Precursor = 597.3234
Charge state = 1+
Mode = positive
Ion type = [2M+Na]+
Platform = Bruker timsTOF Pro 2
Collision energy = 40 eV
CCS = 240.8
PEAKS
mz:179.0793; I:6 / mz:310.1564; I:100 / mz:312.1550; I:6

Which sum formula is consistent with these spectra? C13H25N3O2S
Annotated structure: CCCNC(=O)CCNC(=O)N1CCSCCC1C
